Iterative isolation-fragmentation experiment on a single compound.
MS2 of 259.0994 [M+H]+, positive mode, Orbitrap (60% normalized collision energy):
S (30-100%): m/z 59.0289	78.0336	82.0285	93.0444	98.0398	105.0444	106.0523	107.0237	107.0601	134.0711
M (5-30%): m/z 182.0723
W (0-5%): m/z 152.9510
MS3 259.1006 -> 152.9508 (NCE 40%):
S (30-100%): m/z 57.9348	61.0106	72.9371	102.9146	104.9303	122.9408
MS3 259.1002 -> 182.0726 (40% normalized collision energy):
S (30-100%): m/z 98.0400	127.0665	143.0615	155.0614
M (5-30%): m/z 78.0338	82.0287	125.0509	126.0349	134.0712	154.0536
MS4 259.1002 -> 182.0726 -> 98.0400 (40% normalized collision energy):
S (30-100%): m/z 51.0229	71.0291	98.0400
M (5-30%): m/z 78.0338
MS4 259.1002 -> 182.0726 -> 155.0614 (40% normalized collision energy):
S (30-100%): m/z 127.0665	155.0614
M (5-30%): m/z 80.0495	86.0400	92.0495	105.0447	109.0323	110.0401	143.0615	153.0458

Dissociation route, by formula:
C10H13F2N4O2+ -(C2H4FNO)-> C8H9FN3O+ -(CHN)-> C7H8FN2O+
1. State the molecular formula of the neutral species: C10H12F2N4O2
2. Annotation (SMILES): Cn1c(NCC(C)(F)F)c(C#N)c(=O)n(C)c1=O
